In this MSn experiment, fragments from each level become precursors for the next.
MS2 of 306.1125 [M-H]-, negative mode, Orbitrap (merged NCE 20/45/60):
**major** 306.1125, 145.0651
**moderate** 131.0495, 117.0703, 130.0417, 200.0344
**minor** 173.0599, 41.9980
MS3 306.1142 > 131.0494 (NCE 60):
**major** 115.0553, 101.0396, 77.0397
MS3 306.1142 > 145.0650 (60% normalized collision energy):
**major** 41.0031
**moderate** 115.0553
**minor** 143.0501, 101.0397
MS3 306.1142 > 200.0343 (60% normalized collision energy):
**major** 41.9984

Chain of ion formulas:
C19H16NO3- -(C10H9NO2)-> C9H7O-
C19H16NO3- -(C9H7NO2)-> C10H9O-
C19H16NO3- -(C8H10)-> C11H6NO3-
FORMULA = C19H17NO3
SMILES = CC(=O)C1=C(O)C(=O)N(Cc2ccccc2)C1c1ccccc1
NAME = 4-acetyl-1-benzyl-3-hydroxy-5-phenyl-1,5-dihydro-2H-pyrrol-2-one
